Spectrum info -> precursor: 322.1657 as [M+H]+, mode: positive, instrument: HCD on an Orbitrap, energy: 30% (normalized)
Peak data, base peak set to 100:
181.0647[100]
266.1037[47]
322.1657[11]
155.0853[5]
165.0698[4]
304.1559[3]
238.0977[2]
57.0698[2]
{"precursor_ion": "C18H20N5O+", "formula": "C18H19N5O", "smiles": "CCCCn1nnc(NC(=O)c2ccc(-c3ccccc3)cc2)n1"}
